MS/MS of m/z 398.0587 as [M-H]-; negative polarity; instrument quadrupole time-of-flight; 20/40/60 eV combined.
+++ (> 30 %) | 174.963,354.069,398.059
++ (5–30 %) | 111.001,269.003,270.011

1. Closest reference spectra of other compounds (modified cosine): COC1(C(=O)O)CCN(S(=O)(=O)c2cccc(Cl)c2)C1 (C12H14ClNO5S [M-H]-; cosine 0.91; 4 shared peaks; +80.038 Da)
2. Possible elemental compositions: C16H18ClN3O5S (+1.0 ppm), C15H20Cl2FNO6 (+2.0 ppm), C13H16ClF2N3O7 (+3.7 ppm), C12H16F2N3O8P (+4.2 ppm); 206 CHNOPSFCl formulas within 10 ppm
3. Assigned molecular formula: C16H18ClN3O5S
4. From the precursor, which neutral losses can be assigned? CO2 (carbon dioxide) to 354.069
5. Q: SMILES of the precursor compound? Cc1c(NS(=O)(=O)c2ccc(C(=O)O)cc2Cl)cnn1C1CCOCC1
